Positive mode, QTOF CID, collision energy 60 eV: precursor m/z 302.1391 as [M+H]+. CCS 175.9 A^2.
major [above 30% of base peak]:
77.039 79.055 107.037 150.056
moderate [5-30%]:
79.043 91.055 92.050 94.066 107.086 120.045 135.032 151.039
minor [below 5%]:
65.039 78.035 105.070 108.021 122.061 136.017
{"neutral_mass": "301.1314", "precursor_ion": "C17H20NO4+", "fragments": "150.056 C8H8NO2+, 135.032 C7H5NO2+, 120.045 C7H6NO+, 107.086 C8H11+, 107.037 C6H5NO+, 92.050 C6H6N+, 79.055 C6H7+, 77.039 C6H5+", "diagnostic_ions": "77.039 = phenyl", "formula": "C17H19NO4", "rdbe": "9", "groups": "carboxylic acid, amide, methoxy, benzene ring", "smiles": "COc1cc(NC(=O)C2CC3C=CC2CC3)ccc1C(=O)O", "name": "rac-4-[(1R,2R,4R)-bicyclo[2.2.2]oct-5-ene-2-amido]-2-methoxybenzoic acid"}
